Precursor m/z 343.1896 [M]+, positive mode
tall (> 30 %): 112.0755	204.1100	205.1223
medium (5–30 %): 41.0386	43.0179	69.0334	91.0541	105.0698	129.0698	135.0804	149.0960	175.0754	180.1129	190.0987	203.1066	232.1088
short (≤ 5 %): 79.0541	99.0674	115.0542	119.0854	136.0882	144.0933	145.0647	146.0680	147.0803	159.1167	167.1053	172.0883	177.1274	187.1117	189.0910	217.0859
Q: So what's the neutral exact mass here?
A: 343.1896
Q: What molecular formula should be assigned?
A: C19H25N3O3
Q: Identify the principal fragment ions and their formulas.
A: 205.1223 C13H17O2+, 203.1066 C13H15O2+, 112.0755 C6H10NO+
Q: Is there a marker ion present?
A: 91.0541 = benzyl/tropylium
Q: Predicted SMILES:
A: Cc1c(C)c2c(c(C)c1O)CCC(C)(C(=O)NCCn1cccn1)O2
Q: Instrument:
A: Orbitrap ID-X, MSn scans merged into one pseudo-MS2
Q: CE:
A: stepped or merged NCE 20/30/40/60
